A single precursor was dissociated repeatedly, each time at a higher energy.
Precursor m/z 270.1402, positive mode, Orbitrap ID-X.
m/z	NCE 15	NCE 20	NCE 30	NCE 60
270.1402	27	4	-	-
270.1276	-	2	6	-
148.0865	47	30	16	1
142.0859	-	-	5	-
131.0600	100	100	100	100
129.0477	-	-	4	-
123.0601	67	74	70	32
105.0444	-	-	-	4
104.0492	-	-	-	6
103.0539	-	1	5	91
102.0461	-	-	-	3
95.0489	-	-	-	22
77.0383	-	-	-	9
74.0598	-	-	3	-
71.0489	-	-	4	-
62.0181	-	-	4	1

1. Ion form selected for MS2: [M+H]+
2. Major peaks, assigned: 148.0865 C8H10N3+; 131.0600 C8H7N2+; 123.0601 C8H8F+; 103.0539 C8H7+
3. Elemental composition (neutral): C16H16FN3
4. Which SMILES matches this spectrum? c1(CNC(C)c2ccccc2F)ccc2cn[nH]c2c1
